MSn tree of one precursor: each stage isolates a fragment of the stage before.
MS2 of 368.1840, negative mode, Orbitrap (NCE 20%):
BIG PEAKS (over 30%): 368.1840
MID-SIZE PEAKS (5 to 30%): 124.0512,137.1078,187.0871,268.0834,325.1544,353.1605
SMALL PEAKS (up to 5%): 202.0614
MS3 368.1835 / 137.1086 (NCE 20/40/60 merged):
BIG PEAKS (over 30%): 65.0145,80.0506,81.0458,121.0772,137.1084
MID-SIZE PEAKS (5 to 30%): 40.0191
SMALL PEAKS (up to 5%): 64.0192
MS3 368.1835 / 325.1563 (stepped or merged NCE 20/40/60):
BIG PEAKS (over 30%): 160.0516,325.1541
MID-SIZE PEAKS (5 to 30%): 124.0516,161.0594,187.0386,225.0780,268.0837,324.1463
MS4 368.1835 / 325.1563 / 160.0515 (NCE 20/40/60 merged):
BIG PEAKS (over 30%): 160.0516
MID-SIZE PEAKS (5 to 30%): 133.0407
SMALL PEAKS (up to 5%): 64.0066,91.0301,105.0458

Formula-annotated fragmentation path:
C18H22N7O2-, minus C10H9N5O2 gives C8H13N2-
C18H22N7O2-, minus CH3N2 gives C17H19N5O2-, minus C9H13N2O gives C8H6N3O-
Q: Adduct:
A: [M-H]-
Q: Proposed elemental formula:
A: C18H23N7O2
Q: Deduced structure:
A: COc1ccc(NC(=O)c2cnn(C(C)(C)C)c2C)cc1-n1nnnc1C
